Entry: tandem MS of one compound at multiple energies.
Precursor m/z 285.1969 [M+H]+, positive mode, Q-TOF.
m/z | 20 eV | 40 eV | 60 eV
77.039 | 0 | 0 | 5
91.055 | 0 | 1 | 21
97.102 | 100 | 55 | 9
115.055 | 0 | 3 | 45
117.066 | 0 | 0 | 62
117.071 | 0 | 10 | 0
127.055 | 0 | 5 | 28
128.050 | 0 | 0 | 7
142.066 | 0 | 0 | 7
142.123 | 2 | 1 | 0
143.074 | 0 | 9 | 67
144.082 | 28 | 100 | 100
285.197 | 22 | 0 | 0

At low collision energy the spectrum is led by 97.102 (C7H13+); at high energy, 144.082 (C10H10N+) takes over.
- Assigned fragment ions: 144.082 C10H10N+; 143.074 C10H9N+; 127.055 C10H7+; 115.055 C9H7+; 97.102 C7H13+; 91.055 C7H7+
- Formula: C18H24N2O
- Which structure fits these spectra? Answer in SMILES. CCC1(C(=O)NCCc2c[nH]c3ccccc23)CCCC1
